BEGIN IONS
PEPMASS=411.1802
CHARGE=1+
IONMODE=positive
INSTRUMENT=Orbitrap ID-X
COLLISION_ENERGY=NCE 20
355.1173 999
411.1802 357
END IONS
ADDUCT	[M+H-H2O]+
FORMULA	C24H28O7
CLASS	Organoheterocyclic compounds / Benzopyrans
SMILES	COc1c(O)cc2oc3cc(O)c(CCC(C)(C)O)c(O)c3c(=O)c2c1CC=C(C)C
NAME	Cratoxylone
MAIN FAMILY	Clusiaceae
